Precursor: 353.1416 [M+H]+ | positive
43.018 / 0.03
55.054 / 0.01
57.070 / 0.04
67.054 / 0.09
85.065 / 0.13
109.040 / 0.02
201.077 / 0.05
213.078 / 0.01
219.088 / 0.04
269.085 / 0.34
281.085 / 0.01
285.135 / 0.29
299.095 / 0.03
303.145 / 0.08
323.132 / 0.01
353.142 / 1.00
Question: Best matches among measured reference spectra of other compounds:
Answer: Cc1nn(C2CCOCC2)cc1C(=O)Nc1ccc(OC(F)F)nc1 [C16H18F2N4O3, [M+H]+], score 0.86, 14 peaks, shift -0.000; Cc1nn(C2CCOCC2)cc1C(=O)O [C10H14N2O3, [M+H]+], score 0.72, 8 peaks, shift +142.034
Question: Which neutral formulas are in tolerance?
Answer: C16H18F2N4O3 (-1.1 ppm), C19H25FOS2 (+3.5 ppm), C16H21ClF4N2 (+3.9 ppm); 42 CHNOPSFCl formulas within 5 ppm
Question: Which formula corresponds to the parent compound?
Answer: C16H18F2N4O3
Question: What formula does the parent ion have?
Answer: C16H19F2N4O3+
Question: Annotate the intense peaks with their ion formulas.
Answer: 285.135 C15H17N4O2+, 269.085 C11H11F2N4O2+, 85.065 C5H9O+
Question: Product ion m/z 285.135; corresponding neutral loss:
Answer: CH2F2O
Question: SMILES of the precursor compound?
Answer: Cc1c(C(=O)Nc2ccc(OC(F)F)nc2)cnn1C1CCOCC1
Question: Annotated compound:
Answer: N-[6-(difluoromethoxy)pyridin-3-yl]-5-methyl-1-(oxan-4-yl)-1H-pyrazole-4-carboxamide
Question: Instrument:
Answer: Orbitrap ID-X
Question: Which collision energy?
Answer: NCE 20%
